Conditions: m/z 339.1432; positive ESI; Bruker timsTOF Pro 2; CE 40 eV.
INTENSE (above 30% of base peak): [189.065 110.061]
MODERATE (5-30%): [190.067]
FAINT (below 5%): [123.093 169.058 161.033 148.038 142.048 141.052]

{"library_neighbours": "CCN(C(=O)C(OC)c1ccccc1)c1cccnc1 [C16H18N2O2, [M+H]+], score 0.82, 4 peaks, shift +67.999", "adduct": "[M+H]+", "neutral_mass": "338.1354", "formula": "C16H17F3N4O", "precursor_ion": "C16H18F3N4O+", "smiles": "Cc1cc(N(C)C(=O)Cn2nc(C(F)(F)F)c3c2CCC3)ccn1"}
